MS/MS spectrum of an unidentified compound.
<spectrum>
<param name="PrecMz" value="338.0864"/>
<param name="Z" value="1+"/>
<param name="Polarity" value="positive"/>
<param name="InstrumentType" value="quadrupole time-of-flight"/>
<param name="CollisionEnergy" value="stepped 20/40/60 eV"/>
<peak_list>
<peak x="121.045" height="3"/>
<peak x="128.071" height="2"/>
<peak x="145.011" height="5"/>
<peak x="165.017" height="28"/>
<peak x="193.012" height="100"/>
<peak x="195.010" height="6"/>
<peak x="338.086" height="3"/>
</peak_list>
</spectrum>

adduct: [M+H]+
neutral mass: 337.0784
fragments: 193.012 C10H6FOS+; 165.017 C9H6FS+; 145.011 C9H5S+
formula: C16H16FNO4S
smiles: Cc1c(C(=O)N2CCOC(CC(=O)O)C2)sc2ccc(F)cc12
